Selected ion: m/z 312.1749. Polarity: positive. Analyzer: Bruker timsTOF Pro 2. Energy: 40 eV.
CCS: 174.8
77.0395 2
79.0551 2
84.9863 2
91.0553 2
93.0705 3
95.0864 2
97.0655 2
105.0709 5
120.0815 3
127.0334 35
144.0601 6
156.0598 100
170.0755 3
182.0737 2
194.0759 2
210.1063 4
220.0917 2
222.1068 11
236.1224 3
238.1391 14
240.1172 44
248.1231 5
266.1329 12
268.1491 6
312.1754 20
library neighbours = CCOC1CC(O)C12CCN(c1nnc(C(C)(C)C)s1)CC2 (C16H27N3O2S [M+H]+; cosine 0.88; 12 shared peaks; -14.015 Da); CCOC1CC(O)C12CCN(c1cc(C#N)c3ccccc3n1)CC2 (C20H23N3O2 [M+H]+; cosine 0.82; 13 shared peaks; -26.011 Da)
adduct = [M+H]+
formula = C15H25N3O2S
smiles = CCCc1nnc(N2CCC3(CC2)C(O)CC3OCC)s1
name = 3-ethoxy-7-(5-propyl-1,3,4-thiadiazol-2-yl)-7-azaspiro[3.5]nonan-1-ol
